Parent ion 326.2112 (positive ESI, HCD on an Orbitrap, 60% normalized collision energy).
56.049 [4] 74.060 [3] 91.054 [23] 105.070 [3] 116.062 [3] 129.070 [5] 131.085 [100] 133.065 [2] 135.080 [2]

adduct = [M+H]+
candidate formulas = C21H27NO2 (-0.8 ppm), C13H31N3O4S (+1.2 ppm), C13H29ClFN5O (-1.7 ppm), C16H30F3NS (-3.6 ppm); 12 CHNOPSFCl formulas within 5 ppm
formula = C21H27NO2
class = Benzenoids / Tetralins
groups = alcohol, secondary amine, benzene ring
smiles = C1CCC(NCC(O)COc2ccccc2CC)c2ccccc21
